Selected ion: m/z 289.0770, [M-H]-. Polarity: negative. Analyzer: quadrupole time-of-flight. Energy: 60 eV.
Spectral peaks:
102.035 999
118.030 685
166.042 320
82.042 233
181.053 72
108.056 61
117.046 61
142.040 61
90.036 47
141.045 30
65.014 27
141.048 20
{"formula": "C13H14N4O2S", "smiles": "CC(C)n1nccc1NS(=O)(=O)c1ccc(C#N)cc1", "name": "4-cyano-N-[1-(propan-2-yl)-1H-pyrazol-5-yl]benzene-1-sulfonamide"}
